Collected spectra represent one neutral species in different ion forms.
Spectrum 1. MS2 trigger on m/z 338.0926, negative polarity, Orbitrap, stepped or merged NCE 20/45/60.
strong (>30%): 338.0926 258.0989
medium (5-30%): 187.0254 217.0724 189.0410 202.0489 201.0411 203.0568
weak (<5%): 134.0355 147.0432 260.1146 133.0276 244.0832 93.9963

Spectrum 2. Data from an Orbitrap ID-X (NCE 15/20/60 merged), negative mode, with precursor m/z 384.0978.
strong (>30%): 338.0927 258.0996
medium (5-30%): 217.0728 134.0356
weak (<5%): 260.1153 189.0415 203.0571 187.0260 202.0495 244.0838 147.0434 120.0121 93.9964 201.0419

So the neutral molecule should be 339.0999 from 338.0926 as [M-H]-; 339.0996 from 384.0978 as [M+HCOO]-.
formula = C13H17N5O4S
fragments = from the [M+HCOO]- precursor, 338.0927 C13H16N5O4S-; 260.1153 C12H14N5O2-; 258.0996 C12H12N5O2-; 217.0728 C10H9N4O2-; 134.0356 C6H4N3O-
smiles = CC1CN(C(=O)c2cnc3[nH]c(=O)[nH]c3c2)CCN1S(C)(=O)=O
